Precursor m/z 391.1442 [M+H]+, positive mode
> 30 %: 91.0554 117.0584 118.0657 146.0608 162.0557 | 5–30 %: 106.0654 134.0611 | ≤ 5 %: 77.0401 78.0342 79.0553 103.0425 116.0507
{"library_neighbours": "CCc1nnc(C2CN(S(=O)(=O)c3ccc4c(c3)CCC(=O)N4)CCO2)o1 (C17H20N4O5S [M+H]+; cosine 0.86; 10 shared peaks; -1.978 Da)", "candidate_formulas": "C19H18N8S (-1.5 ppm), C18H22N4O4S (+1.9 ppm), C17H24ClF5O2 (-4.0 ppm), C10H20F6N4O5 (+8.0 ppm); 139 CHNOPSFCl formulas within 10 ppm", "formula": "C18H22N4O4S", "fragments": "146.0608 C9H8NO+; 134.0611 C8H8NO+; 118.0657 C8H8N+; 117.0584 C8H7N+; 106.0654 C7H8N+; 91.0554 C7H7+; 77.0401 C6H5+", "rdbe": "10", "smiles": "CN1C(=O)Cc2cc(S(=O)(=O)Nc3nnc(CC4CCCCC4)o3)ccc21", "instrument": "Bruker timsTOF Pro 2", "collision_energy": "60 eV", "ccs": "201.4"}
